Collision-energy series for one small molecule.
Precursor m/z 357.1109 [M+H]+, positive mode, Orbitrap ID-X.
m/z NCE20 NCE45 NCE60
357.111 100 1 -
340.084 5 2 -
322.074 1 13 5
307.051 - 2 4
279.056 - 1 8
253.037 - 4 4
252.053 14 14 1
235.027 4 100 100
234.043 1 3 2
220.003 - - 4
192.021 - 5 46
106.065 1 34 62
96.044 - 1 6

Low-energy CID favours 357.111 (C18H18ClN4O2+), whereas high-energy CID favours 235.027 (C11H8ClN2O2+).
FRAGMENTS: 322.074 C18H13ClN3O+, 252.053 C11H11ClN3O2+, 235.027 C11H8ClN2O2+, 192.021 C10H7ClNO+, 106.065 C7H8N+
FORMULA: C18H17ClN4O2
NAME: (R)-7-chloro-6-methoxy-4-((1-(pyridin-2-yl)ethyl)amino)quinoline-3-carboxamide
SMILES: COc1cc2c(NC(C)c3ccccn3)c(C(N)=O)cnc2cc1Cl
